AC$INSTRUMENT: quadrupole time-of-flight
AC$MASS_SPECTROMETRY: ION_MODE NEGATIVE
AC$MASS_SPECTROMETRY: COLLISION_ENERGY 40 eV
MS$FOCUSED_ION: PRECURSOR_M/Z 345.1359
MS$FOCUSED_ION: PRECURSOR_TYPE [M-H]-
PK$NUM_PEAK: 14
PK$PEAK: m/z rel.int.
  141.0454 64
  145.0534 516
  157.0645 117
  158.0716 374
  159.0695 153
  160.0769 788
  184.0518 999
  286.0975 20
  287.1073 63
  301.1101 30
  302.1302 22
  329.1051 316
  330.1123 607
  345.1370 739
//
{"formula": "C20H18N4O2", "smiles": "C1(C)(C)C(=O)Nc2ccc(C(=O)Nc3ccc(-c4c[nH]cn4)cc3)cc21"}
